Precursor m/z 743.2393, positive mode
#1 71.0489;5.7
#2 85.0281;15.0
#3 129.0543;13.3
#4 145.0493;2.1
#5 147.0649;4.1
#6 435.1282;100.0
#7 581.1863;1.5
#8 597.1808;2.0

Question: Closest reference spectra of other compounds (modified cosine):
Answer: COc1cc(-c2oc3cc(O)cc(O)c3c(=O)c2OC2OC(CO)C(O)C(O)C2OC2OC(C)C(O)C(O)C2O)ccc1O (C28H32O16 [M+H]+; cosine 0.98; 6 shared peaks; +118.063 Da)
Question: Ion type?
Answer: [M+H]+
Question: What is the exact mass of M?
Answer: 742.2320
Question: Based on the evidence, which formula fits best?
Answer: C33H42O19
Question: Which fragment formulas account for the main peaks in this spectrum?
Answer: 435.1282 C21H23O10+; 147.0649 C6H11O4+; 129.0543 C6H9O3+; 85.0281 C4H5O2+; 71.0489 C4H7O+
Question: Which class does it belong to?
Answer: Phenylpropanoids and polyketides > Flavonoids > Flavonoid glycosides
Question: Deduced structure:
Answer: CC1OC(OCC2OC(Oc3c(-c4ccc(OCCO)c(OCCO)c4)oc4cc(OCCO)cc(O)c4c3=O)C(O)C(O)C2O)C(O)C(O)C1O
Question: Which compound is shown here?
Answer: Troxerutin
Question: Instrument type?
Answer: Orbitrap ID-X
Question: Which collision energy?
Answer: NCE 15
